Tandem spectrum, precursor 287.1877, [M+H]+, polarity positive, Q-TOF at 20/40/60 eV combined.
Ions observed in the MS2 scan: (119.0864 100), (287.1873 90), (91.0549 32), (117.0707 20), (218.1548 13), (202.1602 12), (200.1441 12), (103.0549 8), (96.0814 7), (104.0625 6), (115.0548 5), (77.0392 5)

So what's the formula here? C16H22N4O
Fragment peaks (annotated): 119.0864 C9H11+, 117.0707 C9H9+, 91.0549 C7H7+
Hallmark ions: 91.0549 = benzyl/tropylium; 77.0392 = phenyl
Which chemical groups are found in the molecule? alcohol; tertiary amine; benzene ring; pyrrolidine
Structure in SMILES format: C1CN(CCc2ccc(C)cc2)CC1(O)Cn1ccnn1
